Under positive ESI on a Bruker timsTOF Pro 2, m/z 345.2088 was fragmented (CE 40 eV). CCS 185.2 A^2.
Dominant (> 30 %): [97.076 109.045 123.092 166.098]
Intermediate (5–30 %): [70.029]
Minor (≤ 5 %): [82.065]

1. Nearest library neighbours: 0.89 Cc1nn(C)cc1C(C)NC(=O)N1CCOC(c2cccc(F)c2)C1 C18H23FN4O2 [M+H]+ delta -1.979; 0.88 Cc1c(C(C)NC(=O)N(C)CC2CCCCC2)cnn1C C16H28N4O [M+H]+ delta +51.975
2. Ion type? [M+H]+
3. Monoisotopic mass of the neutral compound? 344.2012
4. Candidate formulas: C19H25FN4O (+0.8 ppm), C19H28N4S (-5.6 ppm), C14H28N6O2S (+6.0 ppm), C13H30ClFN4O3 (+7.2 ppm), C16H29FN4OS (-9.0 ppm); 32 CHNOPSFCl formulas within 10 ppm
5. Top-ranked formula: C19H25FN4O
6. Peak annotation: 166.098 C8H12N3O+; 123.092 C7H11N2+; 109.045 C7H6F+; 97.076 C5H9N2+; 70.029 C3H4NO+
7. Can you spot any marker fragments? 109.045 = fluorobenzyl
8. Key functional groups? urea, benzene ring, pyrazole, aryl fluoride
9. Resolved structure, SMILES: c1c(C(C)NC(=O)N(Cc2ccc(F)cc2)CC2CC2)c(C)nn1C
